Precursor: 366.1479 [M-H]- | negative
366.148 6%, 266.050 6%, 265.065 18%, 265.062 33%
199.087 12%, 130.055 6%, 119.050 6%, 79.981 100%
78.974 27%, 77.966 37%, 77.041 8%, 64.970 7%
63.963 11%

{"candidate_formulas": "C19H26ClNO4 (+0.4 ppm), C20H21F4NO (-2.0 ppm), C17H25N3O4S (-3.8 ppm); 73 CHNOPSFCl formulas within 10 ppm", "formula": "C17H25N3O4S", "precursor_ion": "C17H24N3O4S-", "groups": "amide, tertiary amine, sulfonamide, benzene ring, morpholine, pyrrolidine", "smiles": "Cc1c(C(=O)N2CCC(N3CCOCC3)C2C)cccc1S(N)(=O)=O", "instrument": "Bruker timsTOF Pro 2", "collision_energy": "60 eV", "ccs": "189.2"}
